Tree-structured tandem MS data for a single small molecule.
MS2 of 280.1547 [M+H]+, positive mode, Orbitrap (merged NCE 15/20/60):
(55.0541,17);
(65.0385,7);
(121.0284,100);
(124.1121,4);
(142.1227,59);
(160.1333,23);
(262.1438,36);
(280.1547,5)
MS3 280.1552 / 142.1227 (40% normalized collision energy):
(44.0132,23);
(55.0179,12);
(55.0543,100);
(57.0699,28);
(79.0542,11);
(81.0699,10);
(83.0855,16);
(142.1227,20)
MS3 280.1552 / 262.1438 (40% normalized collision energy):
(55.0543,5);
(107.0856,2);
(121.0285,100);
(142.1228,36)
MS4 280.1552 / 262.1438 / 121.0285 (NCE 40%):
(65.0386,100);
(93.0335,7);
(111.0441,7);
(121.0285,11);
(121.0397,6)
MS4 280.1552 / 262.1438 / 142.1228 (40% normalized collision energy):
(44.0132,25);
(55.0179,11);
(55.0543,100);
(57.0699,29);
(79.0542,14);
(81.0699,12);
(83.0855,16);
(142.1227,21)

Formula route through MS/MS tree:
C15H22NO4+, minus C7H6O3 gives C8H16NO+
C15H22NO4+, minus H2O gives C15H20NO3+, minus C8H15NO gives C7H5O2+
C15H22NO4+, minus H2O gives C15H20NO3+, minus C7H4O2 gives C8H16NO+
1. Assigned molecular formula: C15H21NO4
2. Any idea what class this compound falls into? Benzenoids > Benzene and substituted derivatives > Benzoic acids and derivatives
3. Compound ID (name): Salcaprozic acid
4. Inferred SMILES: O=C(O)CCCCCCCNC(=O)c1ccccc1O
